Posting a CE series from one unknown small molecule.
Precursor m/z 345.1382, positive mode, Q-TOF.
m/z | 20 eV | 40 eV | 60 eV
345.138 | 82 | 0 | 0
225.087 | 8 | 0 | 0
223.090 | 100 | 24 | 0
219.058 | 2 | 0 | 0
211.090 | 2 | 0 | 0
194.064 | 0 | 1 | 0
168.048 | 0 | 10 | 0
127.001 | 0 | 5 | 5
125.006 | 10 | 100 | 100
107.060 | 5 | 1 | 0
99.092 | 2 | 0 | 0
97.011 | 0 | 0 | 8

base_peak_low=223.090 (C11H15N2OS+); base_peak_high=125.006 (C6H5OS+)
Question: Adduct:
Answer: [M+H]+
Question: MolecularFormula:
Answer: C17H20N4O2S
Question: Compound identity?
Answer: 2-[4-(5-methylthiophene-2-carbonyl)piperazin-1-yl]-N-(pyridin-4-yl)acetamide
Question: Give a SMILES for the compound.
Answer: C1CN(C(=O)c2ccc(C)s2)CCN1CC(=O)Nc1ccncc1
